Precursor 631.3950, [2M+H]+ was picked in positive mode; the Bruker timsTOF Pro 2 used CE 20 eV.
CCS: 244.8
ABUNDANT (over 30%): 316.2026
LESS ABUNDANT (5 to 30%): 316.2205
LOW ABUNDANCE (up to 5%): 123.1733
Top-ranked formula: C18H25N3O2
